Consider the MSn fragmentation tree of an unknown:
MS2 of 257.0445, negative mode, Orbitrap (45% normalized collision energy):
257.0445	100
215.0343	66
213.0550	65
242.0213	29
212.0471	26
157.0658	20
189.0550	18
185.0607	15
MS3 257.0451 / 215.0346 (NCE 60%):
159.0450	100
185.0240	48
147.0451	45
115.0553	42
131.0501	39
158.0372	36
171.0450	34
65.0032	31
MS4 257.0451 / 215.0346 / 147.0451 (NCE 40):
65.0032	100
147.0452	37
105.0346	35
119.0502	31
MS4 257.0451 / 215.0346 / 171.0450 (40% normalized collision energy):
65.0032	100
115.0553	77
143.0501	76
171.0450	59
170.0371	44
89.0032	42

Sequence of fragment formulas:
C14H9O5-, minus C2H2O gives C12H7O4-, minus CO2 gives C11H7O2-
Ionization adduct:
[M-H]-
Elemental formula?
C14H10O5
How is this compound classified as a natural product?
Shikimates and Phenylpropanoids; Coumarins; Isocoumarins
Report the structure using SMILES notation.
Cc1cc(O)cc2oc(=O)c3c(O)cc(O)cc3c12
What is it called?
Alternariol
Which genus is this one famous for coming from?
Alternaria
